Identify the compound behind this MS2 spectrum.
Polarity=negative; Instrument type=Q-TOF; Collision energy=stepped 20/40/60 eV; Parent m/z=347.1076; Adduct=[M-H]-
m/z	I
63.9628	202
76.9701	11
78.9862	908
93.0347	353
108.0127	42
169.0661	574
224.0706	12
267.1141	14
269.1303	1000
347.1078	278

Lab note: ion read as [M-H]-, so M = 347.1076 + 1.0073 = 348.1149 Da.
We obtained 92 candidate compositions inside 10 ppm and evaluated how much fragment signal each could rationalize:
C9H22ClFN6O3S +0.6 ppm, 88%
C16H18FN4O2P -0.8 ppm, 93%
C10H26ClN4O3PS -0.9 ppm, 89%
C17H20N2O4S +1.4 ppm, 100%
C9H24N4O6S2 +3.3 ppm, 89%
Unlike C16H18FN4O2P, C17H20N2O4S can explain m/z 63.9628, namely as O2S-.
Assigned: C17H20N2O4S; ppm error +1.4; rings + double bonds 9.
So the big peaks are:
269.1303 C16H17N2O2-, loss of CH2O2S
169.0661 C12H9O-, loss of C5H10N2O3S
108.0127 C2H6NO2S-, loss of C15H13NO2
93.0347 C6H5O-, loss of C11H14N2O3S
78.9862 CH3O2S-, loss of C16H16N2O2
63.9628 O2S-, loss of C17H19N2O2
Likely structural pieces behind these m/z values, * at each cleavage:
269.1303 *N(C)CC(=O)NCc1ccc(Oc2ccccc2)cc1
169.0661 *c1ccc(Oc2ccccc2)cc1
108.0127 *N(C)S(C)(=O)=O
93.0347 *Oc1ccccc1
Formula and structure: C17H20N2O4S; CN(CC(=O)NCc1ccc(Oc2ccccc2)cc1)S(C)(=O)=O
